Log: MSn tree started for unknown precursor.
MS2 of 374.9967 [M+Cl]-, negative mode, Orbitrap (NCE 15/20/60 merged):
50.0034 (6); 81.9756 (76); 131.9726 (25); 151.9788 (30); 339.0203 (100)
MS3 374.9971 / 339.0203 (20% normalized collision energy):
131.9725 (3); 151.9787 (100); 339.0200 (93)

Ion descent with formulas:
C10H11ClF3N4O2S2-, minus ClH gives C10H10F3N4O2S2-
Question: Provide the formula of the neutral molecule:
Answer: C10H11F3N4O2S2
Question: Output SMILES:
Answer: Cc1cnn(C)c1S(=O)(=O)NCc1nc(C(F)(F)F)cs1
